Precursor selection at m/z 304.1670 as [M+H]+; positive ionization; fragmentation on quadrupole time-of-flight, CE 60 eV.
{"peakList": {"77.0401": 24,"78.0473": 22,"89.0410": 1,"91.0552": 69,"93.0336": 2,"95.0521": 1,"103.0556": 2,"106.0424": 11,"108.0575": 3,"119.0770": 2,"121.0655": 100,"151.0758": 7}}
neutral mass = 303.1583
precursor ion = C16H22N3O3+
fragments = 121.0655 C8H9O+; 91.0552 C7H7+; 77.0401 C6H5+
diagnostic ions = 121.0655 = methoxybenzyl, 91.0552 = benzyl/tropylium, 77.0401 = phenyl
formula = C16H21N3O3
rdbe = 8
groups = methoxy; tertiary amine; benzene ring; pyrrolidine
smiles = N1(Cc2ccc(OC)cc2OC)CCC(c2nc(C)no2)C1
name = 5-{1-[(2,4-dimethoxyphenyl)methyl]pyrrolidin-3-yl}-3-methyl-1,2,4-oxadiazole
